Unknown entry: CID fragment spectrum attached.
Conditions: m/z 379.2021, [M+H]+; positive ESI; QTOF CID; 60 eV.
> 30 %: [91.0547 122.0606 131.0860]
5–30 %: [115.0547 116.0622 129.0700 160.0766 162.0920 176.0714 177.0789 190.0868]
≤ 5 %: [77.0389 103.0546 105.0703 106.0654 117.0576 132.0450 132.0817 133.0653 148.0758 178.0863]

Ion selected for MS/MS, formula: C23H27N2O3+
Determine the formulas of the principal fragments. 131.0860 C10H11+; 129.0700 C10H9+; 122.0606 C7H8NO+; 116.0622 C9H8+; 91.0547 C7H7+
The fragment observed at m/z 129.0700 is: C10H9+
Which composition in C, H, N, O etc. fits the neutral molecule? C23H26N2O3
Structure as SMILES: CN(C(=O)COc1ccc(N2CCCC2=O)cc1)C1CCCc2ccccc21
